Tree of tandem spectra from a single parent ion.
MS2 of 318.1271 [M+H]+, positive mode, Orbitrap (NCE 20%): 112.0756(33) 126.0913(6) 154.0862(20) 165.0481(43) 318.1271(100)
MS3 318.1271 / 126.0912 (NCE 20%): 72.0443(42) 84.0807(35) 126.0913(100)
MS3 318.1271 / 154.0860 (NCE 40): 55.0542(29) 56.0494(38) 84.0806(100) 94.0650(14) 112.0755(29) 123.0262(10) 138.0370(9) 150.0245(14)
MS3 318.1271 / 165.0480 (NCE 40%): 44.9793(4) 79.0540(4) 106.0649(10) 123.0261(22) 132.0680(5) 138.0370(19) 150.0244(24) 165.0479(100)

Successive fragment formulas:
C16H20N3O2S+, minus C9H8N2OS gives C7H12NO+
C16H20N3O2S+, minus C8H8N2S gives C8H12NO2+
C16H20N3O2S+, minus C8H11NO2 gives C8H9N2S+
Write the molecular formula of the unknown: C16H19N3O2S. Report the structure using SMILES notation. CC(=O)N1CCC(C(=O)Nc2nc3c(C)cccc3s2)CC1.
